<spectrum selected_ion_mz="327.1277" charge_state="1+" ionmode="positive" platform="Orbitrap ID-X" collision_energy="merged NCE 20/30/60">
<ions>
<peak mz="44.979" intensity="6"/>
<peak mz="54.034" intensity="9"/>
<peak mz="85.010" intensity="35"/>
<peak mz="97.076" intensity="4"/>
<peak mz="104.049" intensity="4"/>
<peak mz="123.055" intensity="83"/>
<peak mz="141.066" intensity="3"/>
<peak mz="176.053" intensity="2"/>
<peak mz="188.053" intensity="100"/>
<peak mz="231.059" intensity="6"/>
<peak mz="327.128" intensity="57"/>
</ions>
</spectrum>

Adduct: [M+H]+
Precursor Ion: C17H19N4OS+
Fragments: 231.059 C12H11N2OS+; 188.053 C11H10NS+; 123.055 C6H7N2O+; 97.076 C5H9N2+; 54.034 C3H4N+
Formula: C17H18N4OS
Groups: amide, benzene ring, pyrazole, thiazole
Smiles: c1(CCNC(=O)c2cc(C)nn2C)csc(-c2ccccc2)n1
